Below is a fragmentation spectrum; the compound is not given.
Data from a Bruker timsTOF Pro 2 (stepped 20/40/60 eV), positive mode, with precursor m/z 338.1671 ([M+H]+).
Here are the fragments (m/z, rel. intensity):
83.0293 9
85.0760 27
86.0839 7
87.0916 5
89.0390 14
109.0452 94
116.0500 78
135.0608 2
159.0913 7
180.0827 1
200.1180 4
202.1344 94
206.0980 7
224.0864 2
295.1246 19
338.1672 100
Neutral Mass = 337.1590
Precursor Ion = C20H21FN3O+
Fragments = 295.1246 C18H16FN2O+; 202.1344 C12H16N3+; 159.0913 C10H11N2+; 116.0500 C8H6N+; 109.0452 C7H6F+; 89.0390 C7H5+; 86.0839 C4H10N2+; 85.0760 C4H9N2+
Diagnostic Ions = 109.0452 = fluorobenzyl
Formula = C20H20FN3O
Rdbe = 12
Groups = amide, tertiary amine, nitrile, benzene ring, piperazine, aryl fluoride
Smiles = N#Cc1ccc(CN2CCN(C(=O)Cc3cccc(F)c3)CC2)cc1
